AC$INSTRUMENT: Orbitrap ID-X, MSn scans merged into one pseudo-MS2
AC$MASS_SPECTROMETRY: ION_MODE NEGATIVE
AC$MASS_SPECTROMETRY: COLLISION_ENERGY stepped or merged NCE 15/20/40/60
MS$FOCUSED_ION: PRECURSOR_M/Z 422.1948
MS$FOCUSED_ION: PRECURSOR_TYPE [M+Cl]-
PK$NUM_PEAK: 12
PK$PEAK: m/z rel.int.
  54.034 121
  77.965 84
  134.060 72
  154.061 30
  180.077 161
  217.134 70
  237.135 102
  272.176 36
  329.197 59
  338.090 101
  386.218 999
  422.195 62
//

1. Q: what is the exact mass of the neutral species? 387.2270
2. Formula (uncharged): C20H29N5O3
3. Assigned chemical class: Piperazines
4. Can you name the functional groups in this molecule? methoxy; tertiary amine; aniline nitrogen; benzene ring; piperazine; pyrimidine
5. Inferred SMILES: COc1ccccc1N1CCN(CCCNc2cc(=O)n(C)c(=O)n2C)CC1
6. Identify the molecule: urapidil
